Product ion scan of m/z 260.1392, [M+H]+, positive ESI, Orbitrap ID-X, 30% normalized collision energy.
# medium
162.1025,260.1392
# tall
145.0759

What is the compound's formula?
C14H17N3O2
Write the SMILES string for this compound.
Cc1cccc2nc(CNC(=O)C3CCOC3)cn12
